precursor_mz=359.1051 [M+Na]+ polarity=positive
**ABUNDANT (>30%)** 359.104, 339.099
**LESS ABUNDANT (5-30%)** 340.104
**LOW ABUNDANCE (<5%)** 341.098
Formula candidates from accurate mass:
C13H18F6O3 (-0.4 ppm), C16H18ClFN4O (+1.7 ppm), C7H19F3N8S2 (+9.7 ppm); 76 CHNOPSFCl formulas within 10 ppm
Elemental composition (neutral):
C16H18ClFN4O
Characteristic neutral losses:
FH (hydrogen fluoride) to 339.099
Functional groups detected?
amide, benzene ring, piperidine, aryl chloride
SMILES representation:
CCn1cc(C(=O)N2CCC(F)(c3cccc(Cl)c3)CC2)nn1
Instrument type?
Bruker timsTOF Pro 2
Energy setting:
20 eV
Collision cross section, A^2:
194.9
